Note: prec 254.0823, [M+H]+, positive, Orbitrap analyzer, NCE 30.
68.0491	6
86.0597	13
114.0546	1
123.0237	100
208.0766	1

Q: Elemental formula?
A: C12H12FNO4
Q: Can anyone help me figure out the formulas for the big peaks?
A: 123.0237 C7H4FO+; 86.0597 C4H8NO+; 68.0491 C4H6N+
Q: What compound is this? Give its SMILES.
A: O=C(O)C1CC(O)CN1C(=O)c1ccc(F)cc1
